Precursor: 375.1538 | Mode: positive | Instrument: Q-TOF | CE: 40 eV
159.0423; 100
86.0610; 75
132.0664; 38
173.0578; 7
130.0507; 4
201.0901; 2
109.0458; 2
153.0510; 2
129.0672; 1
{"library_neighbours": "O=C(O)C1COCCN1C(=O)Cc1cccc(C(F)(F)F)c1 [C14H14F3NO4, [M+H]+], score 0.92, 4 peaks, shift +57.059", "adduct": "[M+H]+", "neutral_mass": "374.1453", "formula": "C17H21F3N2O4", "precursor_ion": "C17H22F3N2O4+", "smiles": "CC(C)C(NC(=O)N1CCOC(C(=O)O)C1)c1ccc(C(F)(F)F)cc1", "name": "4-({2-methyl-1-[4-(trifluoromethyl)phenyl]propyl}carbamoyl)morpholine-2-carboxylic acid"}
